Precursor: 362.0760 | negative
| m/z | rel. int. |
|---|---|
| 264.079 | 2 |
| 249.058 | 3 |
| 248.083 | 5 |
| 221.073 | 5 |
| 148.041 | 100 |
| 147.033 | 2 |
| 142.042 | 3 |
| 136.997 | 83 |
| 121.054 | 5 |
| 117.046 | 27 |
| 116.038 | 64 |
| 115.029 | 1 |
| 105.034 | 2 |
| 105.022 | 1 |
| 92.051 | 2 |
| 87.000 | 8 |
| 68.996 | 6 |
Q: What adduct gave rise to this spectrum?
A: [M-H]-
Q: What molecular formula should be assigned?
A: C17H12F3N3O3
Q: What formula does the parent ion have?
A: C17H11F3N3O3-
Q: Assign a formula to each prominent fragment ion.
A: 248.083 C15H10N3O-, 148.041 C8H6NO2-, 136.997 C3F3N2O-, 121.054 C7H7NO-, 117.046 C7H5N2-, 116.038 C7H4N2-, 68.996 CF3-
Q: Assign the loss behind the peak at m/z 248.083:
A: C2HF3O2
Q: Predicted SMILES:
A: Cc1ccc(O)c(NC(=O)c2ccc(-c3noc(C(F)(F)F)n3)cc2)c1
Q: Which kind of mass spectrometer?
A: Bruker timsTOF Pro 2
Q: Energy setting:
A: 60 eV
Q: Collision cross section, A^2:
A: 183.5
